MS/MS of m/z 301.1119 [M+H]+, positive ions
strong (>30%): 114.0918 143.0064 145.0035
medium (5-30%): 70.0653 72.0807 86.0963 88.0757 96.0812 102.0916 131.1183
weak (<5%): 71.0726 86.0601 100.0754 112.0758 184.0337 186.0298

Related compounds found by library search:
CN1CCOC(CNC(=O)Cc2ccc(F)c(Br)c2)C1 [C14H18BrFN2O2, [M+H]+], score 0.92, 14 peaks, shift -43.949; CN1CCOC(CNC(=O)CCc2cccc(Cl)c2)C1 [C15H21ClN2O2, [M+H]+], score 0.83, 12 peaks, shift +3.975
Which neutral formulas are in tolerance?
C15H16N4OS (+0.5 ppm), C16H22Cl2O (-0.5 ppm), C14H18ClFN2O2 (+1.8 ppm), C11H22ClFN2O2S (-9.4 ppm); 41 CHNOPSFCl formulas within 10 ppm
What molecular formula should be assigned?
C14H18ClFN2O2
Major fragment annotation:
143.0064 C7H5ClF+, 114.0918 C6H12NO+, 88.0757 C4H10NO+
Substructure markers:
100.0754 = methylene-morpholinium
Groups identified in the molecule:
amide; tertiary amine; benzene ring; morpholine; aryl fluoride; aryl chloride
Suggested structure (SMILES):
CN1CCOC(CNC(=O)Cc2c(F)cccc2Cl)C1
Which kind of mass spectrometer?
Bruker timsTOF Pro 2
CE:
40 eV
CCS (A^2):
168.9
